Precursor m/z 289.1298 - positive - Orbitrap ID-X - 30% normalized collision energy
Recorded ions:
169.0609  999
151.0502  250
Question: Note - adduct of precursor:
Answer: [M+H]+
Question: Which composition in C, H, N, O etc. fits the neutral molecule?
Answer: C14H16N4O3
Question: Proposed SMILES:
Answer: COc1ncccc1N(C)C(=O)c1cc2n(n1)CCCO2
